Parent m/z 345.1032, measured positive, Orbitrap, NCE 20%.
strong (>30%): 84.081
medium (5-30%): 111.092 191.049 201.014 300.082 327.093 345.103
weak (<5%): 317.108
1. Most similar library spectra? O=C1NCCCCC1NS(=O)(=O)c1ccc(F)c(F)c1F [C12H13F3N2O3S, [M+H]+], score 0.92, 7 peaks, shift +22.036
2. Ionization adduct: [M+H]+
3. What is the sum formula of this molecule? C15H21ClN2O3S
4. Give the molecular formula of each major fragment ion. 201.014 C9H10ClOS+; 111.092 C6H11N2+; 84.081 C5H10N+
5. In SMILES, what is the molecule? CC(C)c1ccc(Cl)c(S(=O)(=O)NC2CCCCNC2=O)c1
